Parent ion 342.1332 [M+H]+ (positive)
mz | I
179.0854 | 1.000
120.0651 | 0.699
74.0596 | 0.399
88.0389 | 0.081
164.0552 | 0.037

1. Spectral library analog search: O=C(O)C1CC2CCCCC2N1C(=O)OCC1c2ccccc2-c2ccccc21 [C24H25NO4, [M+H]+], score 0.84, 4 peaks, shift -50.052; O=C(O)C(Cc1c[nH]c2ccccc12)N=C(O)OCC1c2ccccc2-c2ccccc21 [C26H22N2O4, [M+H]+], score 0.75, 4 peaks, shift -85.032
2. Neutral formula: C19H19NO5
3. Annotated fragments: 179.0854 C14H11+, 164.0552 C5H10NO5+, 120.0651 C4H10NO3+, 88.0389 C3H6NO2+, 74.0596 C3H8NO+
4. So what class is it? Fluorenes
5. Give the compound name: Fmoc-O-methyl-D-Ser
6. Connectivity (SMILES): C(OC(=O)NC(COC)C(=O)O)C1c2ccccc2-c2ccccc21
7. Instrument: Orbitrap ID-X
8. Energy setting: NCE 15%
